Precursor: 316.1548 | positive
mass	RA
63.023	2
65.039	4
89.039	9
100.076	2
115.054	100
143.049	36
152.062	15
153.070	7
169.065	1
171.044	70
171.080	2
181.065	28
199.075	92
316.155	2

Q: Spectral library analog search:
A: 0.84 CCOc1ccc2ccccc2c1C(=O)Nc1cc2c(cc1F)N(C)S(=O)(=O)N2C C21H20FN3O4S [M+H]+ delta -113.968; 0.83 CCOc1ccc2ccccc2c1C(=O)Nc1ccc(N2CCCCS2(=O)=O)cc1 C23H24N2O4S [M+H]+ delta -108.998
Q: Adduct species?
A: [M+H]+
Q: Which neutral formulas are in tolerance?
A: C18H21NO4 (+1.5 ppm), C12H27Cl2N3O2 (-1.6 ppm), C8H19F2N7O4 (+2.7 ppm), C19H17N5 (-2.8 ppm); 17 CHNOPSFCl formulas within 5 ppm
Q: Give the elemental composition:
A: C18H21NO4
Q: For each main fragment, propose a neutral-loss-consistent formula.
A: 199.075 C13H11O2+; 181.065 C13H9O+; 171.044 C11H7O2+; 143.049 C10H7O+; 115.054 C9H7+
Q: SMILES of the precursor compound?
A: CCOc1ccc2ccccc2c1C(=O)N1CC(O)CC(O)C1
Q: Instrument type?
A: Orbitrap ID-X, MSn scans merged into one pseudo-MS2
Q: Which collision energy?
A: stepped or merged NCE 15/20/40/60
